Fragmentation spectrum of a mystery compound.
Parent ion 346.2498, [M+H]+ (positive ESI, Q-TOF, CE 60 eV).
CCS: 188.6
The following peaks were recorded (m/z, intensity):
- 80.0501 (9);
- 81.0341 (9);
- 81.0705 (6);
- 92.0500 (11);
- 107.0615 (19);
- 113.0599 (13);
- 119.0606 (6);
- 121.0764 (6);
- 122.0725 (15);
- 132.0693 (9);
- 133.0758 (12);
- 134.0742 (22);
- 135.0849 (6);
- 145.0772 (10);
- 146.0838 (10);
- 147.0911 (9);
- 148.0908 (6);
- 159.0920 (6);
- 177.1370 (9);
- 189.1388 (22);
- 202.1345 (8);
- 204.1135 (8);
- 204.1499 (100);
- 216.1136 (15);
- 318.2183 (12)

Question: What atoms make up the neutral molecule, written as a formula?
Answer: C20H31N3O2
Question: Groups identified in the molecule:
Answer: amide, methoxy, aniline nitrogen, pyridine
Question: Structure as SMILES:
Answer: COCCC1(C(=O)NCc2ccnc(N3CCCCCC3)c2)CCC1
